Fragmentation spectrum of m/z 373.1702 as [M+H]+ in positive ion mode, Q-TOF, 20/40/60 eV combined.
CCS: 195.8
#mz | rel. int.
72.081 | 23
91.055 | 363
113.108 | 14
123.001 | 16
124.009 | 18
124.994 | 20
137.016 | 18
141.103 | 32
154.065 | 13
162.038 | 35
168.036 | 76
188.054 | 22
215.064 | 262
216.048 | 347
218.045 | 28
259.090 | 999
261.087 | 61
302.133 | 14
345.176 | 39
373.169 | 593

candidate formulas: C19H24N4O2S (+2.5 ppm), C16H23ClF2N6 (-3.1 ppm), C11H20F4N8O2 (-4.3 ppm), C18H23F3N2O3 (-8.5 ppm); 82 CHNOPSFCl formulas within 10 ppm
formula: C19H24N4O2S
smiles: CN1CCN(CCNC(=O)c2csc(CCc3ccccc3)n2)CC1=O
name: N-[2-(4-methyl-3-oxopiperazin-1-yl)ethyl]-2-(2-phenylethyl)-1,3-thiazole-4-carboxamide
